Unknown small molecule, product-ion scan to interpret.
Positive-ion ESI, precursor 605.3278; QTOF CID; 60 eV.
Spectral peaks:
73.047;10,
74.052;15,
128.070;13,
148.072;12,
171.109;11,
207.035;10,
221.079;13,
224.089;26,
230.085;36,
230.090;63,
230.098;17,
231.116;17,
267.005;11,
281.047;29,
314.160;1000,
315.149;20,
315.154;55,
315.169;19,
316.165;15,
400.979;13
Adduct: [2M+Na]+
Formula: C14H21N5O2
Smiles: CCCc1noc(CCCC(=O)Nc2cc(CC)n[nH]2)n1
